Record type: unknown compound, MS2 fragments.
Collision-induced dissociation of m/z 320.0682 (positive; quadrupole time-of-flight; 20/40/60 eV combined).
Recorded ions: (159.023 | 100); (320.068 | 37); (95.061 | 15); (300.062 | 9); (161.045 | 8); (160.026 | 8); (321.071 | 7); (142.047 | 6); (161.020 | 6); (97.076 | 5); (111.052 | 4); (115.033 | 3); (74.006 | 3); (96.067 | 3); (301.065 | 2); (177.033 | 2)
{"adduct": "[M+H]+", "formula": "C12H12F3N3O2S", "groups": "aniline nitrogen; sulfonamide; benzene ring; imidazole; trifluoromethyl", "smiles": "Cc1nc(S(=O)(=O)Nc2ccc(C(F)(F)F)cc2)cn1C"}
